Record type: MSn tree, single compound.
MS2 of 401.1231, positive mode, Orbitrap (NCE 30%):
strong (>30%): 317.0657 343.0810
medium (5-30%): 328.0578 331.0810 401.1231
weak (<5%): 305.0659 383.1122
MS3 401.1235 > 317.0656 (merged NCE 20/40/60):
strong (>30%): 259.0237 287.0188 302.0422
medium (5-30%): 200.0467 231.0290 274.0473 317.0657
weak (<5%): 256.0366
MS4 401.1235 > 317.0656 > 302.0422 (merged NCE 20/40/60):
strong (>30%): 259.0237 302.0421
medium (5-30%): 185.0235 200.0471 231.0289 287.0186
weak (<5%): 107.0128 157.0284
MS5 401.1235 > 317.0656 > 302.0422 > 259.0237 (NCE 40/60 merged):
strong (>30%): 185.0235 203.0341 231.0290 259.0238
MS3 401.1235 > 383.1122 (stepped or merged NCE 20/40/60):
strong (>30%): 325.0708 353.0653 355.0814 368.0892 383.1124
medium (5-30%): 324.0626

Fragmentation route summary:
C21H21O8+ -(C5H8O)-> C16H13O7+ -(CH3)-> C15H10O7+ -(C2H3O)-> C13H7O6+
C21H21O8+ -(H2O)-> C21H19O7+
ADDUCT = [M+H]+
FORMULA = C21H20O8
CLASS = Organoheterocyclic compounds > Benzopyrans > 1-benzopyrans
SMILES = COc1c2c(c(O)c3c(=O)c4c(OC)c(O)ccc4oc13)C1CCCC(C)(O2)O1
